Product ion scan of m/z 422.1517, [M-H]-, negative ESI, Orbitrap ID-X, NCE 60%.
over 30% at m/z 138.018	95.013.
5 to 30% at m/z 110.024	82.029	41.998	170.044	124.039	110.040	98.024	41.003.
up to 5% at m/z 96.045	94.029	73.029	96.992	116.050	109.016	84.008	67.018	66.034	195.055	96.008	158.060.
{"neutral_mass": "423.1594", "candidate_formulas": "C19H26F4NO3P (+0.8 ppm), C23H22FN3O4 (-1.1 ppm), C13H26ClF4N7S (-1.3 ppm), C17H28Cl2FN5O2 (-3.4 ppm), C22H25F3NO2P (+3.5 ppm); 87 CHNOPSFCl formulas within 5 ppm", "formula": "C23H22FN3O4", "smiles": "COC(=O)C(Cc1c[nH]c2ccccc12)NC(=O)C1CC(=O)N(c2ccccc2F)C1", "name": "EiM08-09419"}
